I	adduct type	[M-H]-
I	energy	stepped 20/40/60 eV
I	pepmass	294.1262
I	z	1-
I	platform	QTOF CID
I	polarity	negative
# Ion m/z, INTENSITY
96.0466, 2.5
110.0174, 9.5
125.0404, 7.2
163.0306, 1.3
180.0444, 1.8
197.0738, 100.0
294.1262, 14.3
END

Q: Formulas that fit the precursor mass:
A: C14H18FN3O3 (+0.9 ppm), C10H17N9S (+2.4 ppm), C9H18F5N3O2 (+5.3 ppm), C14H18F5N (-8.3 ppm); 23 CHNOPSFCl formulas within 10 ppm
Q: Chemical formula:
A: C14H18FN3O3
Q: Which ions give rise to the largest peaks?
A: 197.0738 C9H10FN2O2-; 125.0404 C7H6FO-
Q: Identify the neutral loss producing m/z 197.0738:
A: C5H7NO
Q: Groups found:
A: lactam; methoxy; urea; benzene ring; aryl fluoride
Q: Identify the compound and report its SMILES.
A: COc1cc(F)cc(CNC(=O)NC2CC(=O)N(C)C2)c1
Q: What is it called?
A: 1-[(3-fluoro-5-methoxyphenyl)methyl]-3-(1-methyl-5-oxopyrrolidin-3-yl)urea
